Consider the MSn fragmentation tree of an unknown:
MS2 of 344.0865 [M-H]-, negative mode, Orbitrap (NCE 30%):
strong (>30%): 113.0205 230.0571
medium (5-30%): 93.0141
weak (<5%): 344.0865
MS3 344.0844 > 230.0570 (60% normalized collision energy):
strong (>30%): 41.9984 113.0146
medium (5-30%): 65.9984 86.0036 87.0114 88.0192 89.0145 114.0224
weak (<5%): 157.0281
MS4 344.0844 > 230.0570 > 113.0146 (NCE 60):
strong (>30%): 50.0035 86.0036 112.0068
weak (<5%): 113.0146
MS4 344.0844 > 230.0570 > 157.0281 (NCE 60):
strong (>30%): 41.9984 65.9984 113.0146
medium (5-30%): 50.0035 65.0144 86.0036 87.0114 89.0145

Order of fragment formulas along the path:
C17H12F2N3O3- -(C6H4F2)-> C11H8N3O3- -(C4H7NO3)-> C7HN2-
C17H12F2N3O3- -(C6H4F2)-> C11H8N3O3- -(C3H5O2)-> C8H3N3O-
1. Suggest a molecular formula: C17H13F2N3O3
2. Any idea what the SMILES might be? c1(NC(=O)c2c(F)cccc2F)ccn2ncc(C(=O)OCC)c2c1
